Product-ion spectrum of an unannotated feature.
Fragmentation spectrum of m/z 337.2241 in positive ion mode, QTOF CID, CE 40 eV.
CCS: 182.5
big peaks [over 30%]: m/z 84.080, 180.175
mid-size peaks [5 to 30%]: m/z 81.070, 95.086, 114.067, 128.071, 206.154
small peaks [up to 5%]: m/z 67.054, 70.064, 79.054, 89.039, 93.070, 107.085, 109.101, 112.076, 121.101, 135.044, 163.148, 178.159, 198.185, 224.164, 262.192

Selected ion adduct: [M+H]+
Assigned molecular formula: C17H28N4O3
Annotation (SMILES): Cc1nonc1CNC(=O)N1CCCCC1C1CC(C)CCC1O
